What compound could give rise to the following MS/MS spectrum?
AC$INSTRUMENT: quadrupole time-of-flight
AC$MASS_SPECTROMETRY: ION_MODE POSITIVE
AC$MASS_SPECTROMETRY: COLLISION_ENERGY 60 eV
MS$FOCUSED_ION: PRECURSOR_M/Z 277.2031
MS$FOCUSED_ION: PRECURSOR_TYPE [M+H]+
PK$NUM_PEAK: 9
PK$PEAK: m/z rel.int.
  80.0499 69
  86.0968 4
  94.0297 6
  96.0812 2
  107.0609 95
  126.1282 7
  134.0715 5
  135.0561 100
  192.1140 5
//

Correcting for [M+H]+, the parent compound comes out at 277.2031 - 1.0073 = 276.1958 Da.
8 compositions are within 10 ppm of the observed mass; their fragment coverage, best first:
C15H24N4O +2.9 ppm, 98%
C8H21FN10 +8.5 ppm, 28%
C13H29N2O2P -3.0 ppm, 6%
C14H29ClN2O -3.7 ppm, 6%
C12H25FN4O2 -1.2 ppm, 4%
Unlike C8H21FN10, C15H24N4O can explain m/z 135.0561, namely as C7H7N2O+.
Fragment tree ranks C15H24N4O first (+2.9 ppm, RDBE 6).
Key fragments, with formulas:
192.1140 C10H14N3O+, loss of piperidine (C5H11N)
135.0561 C7H7N2O+, loss of C8H18N2
134.0715 C7H8N3+, loss of C8H17NO
126.1282 C8H16N+, loss of C7H9N3O
107.0609 C6H7N2+, loss of C9H18N2O
94.0297 C5H4NO+, loss of C10H21N3
86.0968 C5H12N+, loss of C10H13N3O
80.0499 C5H6N+, loss of C10H19N3O
Annotation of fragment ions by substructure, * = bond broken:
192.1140 *CC(C)NC(=O)c1cnc(C)nc1C
135.0561 *C(=O)c1cnc(C)nc1C
126.1282 *C(C)CN1CCCCC1
107.0609 *c1cnc(C)nc1C
Final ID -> Cc1ncc(C(=O)NC(C)CN2CCCCC2)c(C)n1 | C15H24N4O
